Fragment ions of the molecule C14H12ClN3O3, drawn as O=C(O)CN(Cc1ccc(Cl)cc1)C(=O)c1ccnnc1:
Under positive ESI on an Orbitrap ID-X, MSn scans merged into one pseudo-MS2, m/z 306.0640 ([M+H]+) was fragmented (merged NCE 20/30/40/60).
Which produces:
tall: m/z 125.0150,306.0639,109.0396
medium: m/z 81.0445,198.0315,136.0504,152.0260,80.0366,54.0337,89.0384,55.0178,82.0287,100.0391,98.9994,63.0228
short: m/z 90.0463
